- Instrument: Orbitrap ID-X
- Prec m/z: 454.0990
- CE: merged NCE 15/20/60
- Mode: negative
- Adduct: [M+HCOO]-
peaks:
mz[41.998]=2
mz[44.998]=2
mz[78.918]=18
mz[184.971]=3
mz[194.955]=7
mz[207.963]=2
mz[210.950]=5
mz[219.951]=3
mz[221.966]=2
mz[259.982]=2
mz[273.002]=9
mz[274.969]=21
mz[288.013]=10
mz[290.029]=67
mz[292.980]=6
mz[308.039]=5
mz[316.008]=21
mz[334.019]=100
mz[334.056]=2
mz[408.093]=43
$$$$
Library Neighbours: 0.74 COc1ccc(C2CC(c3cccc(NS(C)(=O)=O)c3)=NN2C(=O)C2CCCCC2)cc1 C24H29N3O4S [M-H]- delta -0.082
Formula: C18H24BrN3O3
Fragments: 408.093 C18H23BrN3O3-; 334.019 C14H13BrN3O2-; 316.008 C14H11BrN3O-; 290.029 C13H13BrN3-; 78.918 Br-
Groups: amide; aniline nitrogen; carbamate; benzene ring; piperidine; pyrrolidine; aryl bromide
Smiles: CC(C)(C)OC(=O)N1C2CCC(C2)C1C(=O)Nc1ccc(Br)cc1N
